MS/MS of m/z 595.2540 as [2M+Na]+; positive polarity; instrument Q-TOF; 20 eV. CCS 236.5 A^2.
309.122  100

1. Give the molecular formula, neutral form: C16H18N2O3
2. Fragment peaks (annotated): 309.122 C16H18N2NaO3+
3. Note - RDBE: 9
